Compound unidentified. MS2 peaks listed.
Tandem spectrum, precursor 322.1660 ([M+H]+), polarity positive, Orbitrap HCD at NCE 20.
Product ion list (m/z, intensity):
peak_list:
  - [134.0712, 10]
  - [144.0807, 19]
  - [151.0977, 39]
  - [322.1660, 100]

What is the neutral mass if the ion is [M+H]+? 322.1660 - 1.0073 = 321.1587 Da.
We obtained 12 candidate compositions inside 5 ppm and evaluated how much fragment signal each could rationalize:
C18H19N5O -0.7 ppm, 100%
C10H23N7O3S +1.3 ppm, 57%
C10H21ClFN9 -1.6 ppm, 57%
C13H19F4N5 +3.3 ppm, 72%
C15H20FN5O2 -4.3 ppm, 100%
Result: C18H19N5O (-0.7 ppm, RDBE 12). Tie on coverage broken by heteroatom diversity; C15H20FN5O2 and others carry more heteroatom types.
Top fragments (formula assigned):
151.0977 C7H11N4+, loss of C11H9NO
144.0807 C10H10N+, loss of C8H10N4O
134.0712 C7H8N3+, loss of C11H12N2O
Fragment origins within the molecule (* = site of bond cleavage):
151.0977 *N1CC(Nc2ncccn2)C1
144.0807 *Cc1cn(C)c2ccccc12
134.0712 *CC(C*)Nc1ncccn1
These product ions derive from Cn1cc(CC(=O)N2CC(Nc3ncccn3)C2)c2ccccc21, molecular formula C18H19N5O.
